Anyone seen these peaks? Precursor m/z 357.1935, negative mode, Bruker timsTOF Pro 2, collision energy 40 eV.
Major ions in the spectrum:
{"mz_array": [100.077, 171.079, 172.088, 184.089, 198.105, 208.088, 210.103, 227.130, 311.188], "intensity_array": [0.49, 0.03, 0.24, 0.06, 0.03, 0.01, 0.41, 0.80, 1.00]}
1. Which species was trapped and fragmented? [M+HCOO]-
2. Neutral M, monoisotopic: 312.1950
3. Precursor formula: C19H25N4O3-
4. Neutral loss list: CH2O2 (formic acid from the adduct) to 311.188
5. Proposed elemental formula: C18H24N4O
6. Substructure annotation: amide, benzene ring
7. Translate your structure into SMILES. c1(Cc2ccccc2)nnc2n1CC(NC(=O)CC(C)C)CC2
